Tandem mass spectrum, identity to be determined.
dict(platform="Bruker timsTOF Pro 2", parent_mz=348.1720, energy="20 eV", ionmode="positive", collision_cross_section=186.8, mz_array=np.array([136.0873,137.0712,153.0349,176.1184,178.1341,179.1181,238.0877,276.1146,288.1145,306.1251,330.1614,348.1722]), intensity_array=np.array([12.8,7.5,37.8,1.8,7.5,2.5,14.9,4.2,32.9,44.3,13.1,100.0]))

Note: [M+H]+ assumed; M = 348.1720 - 1.0073 = 347.1647 Da.
Accurate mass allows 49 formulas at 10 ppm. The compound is C18H22FN3O3 (+0.6 ppm, 9 rings plus double bonds).
Interpreting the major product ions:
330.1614 C18H21FN3O2+, loss of water (H2O)
306.1251 C15H17FN3O3+, loss of propene (C3H6)
288.1145 C15H15FN3O2+, loss of C3H8O
276.1146 C14H15FN3O2+, loss of C4H8O
238.0877 C12H13FNO3+, loss of C6H10N2
178.1341 C10H16N3+, loss of C8H7FO3
153.0349 C8H6FO2+, loss of C10H17N3O
137.0712 C7H9N2O+, loss of C11H14FNO2
136.0873 C7H10N3+, loss of C11H13FO3
Observed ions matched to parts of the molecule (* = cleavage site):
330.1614 *Cc1ccc(C(=O)NC2CCOC2c2ccnn2C(C)C)cc1F
306.1251 *n1nccc1C1OCCC1NC(=O)c1ccc(CO)c(F)c1
288.1145 *Cc1ccc(C(=O)NC2CCOC2c2ccnn2*)cc1F
276.1146 *c1ccc(C(=O)NC2CCOC2c2ccnn2*)cc1F
Taken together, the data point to CC(C)n1nccc1C1OCCC1NC(=O)c1ccc(CO)c(F)c1 (C18H22FN3O3).
